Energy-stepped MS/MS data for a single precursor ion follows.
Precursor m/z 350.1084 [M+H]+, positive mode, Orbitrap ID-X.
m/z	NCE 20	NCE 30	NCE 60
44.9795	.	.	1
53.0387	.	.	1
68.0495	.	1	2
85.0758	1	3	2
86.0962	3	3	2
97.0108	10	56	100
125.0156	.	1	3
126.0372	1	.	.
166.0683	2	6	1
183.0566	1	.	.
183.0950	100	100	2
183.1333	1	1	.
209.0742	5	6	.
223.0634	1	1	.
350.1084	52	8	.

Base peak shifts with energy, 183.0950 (C9H15N2S+) first, then 97.0108 (C5H5S+) at the top of the ramp.
What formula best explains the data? C17H20ClN3OS. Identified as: 1-[(4-chlorophenyl)methyl]-3-{1-[(thiophen-3-yl)methyl]pyrrolidin-3-yl}urea. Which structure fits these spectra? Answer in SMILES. O=C(NCc1ccc(Cl)cc1)NC1CCN(Cc2ccsc2)C1.
